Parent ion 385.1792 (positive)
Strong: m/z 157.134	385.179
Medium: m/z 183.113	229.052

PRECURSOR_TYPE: [M+H]+. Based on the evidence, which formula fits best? C19H21FN6O2. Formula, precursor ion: C19H22FN6O2+. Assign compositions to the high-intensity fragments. 229.052 C11H6FN4O+, 183.113 C9H15N2O2+, 157.134 C8H17N2O+. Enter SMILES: CN1CCOC2CCN(C(=O)Nc3ccn(-c4cccc(F)c4C#N)n3)CC21. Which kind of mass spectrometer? Bruker timsTOF Pro 2. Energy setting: 20 eV. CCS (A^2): 182.9.
